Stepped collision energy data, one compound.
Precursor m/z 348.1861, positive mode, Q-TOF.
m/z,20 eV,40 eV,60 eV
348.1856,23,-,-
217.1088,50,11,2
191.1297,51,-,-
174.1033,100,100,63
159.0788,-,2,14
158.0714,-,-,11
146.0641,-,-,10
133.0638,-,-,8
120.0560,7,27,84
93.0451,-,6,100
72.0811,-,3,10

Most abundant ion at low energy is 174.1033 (C10H12N3+); at high energy it is 93.0451 (C5H5N2+).
ADDUCT: [M+H]+
FRAGMENTS: 217.1088 C11H13N4O+; 191.1297 C10H15N4+; 174.1033 C10H12N3+; 158.0714 C9H8N3+; 146.0641 C6H12NOS+; 120.0560 C6H6N3+; 93.0451 C5H5N2+
FORMULA: C17H25N5OS
SMILES: CSC1CCC(NC(=O)NC(c2nnc3ccccn23)C(C)C)C1
